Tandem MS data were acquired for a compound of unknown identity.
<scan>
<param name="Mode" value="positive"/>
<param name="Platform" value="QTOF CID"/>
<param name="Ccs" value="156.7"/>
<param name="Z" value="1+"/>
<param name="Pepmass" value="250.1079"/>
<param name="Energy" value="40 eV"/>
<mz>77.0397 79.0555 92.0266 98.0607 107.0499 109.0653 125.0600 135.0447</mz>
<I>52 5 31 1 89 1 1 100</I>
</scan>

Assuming [M+H]+, what neutral mass results? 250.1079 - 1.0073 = 249.1006 Da.
Candidates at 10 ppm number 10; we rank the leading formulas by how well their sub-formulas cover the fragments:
C13H15NO4 +2.1 ppm, 100%
C10H16FNO5 -2.5 ppm, 100%
C7H16N5O3P +6.2 ppm, 100%
C11H12FN5O -7.9 ppm, 100%
Candidate C13H15NO4 preferred (+2.1 ppm, RDBE 7); candidates such as C10H16FNO5 achieve the same coverage only with more heteroatom kinds.
Main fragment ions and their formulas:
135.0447 C8H7O2+, loss of C5H9NO2; methylenedioxybenzyl or methoxybenzoyl
107.0499 C7H7O+, loss of C6H9NO3
92.0266 C6H4O+, loss of C7H12NO3
79.0555 C6H7+, loss of C7H9NO4
77.0397 C6H5+, loss of C7H11NO4; phenyl
The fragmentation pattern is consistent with COc1cccc(C(=O)NC2(CC(=O)O)CC2)c1, formula C13H15NO4.
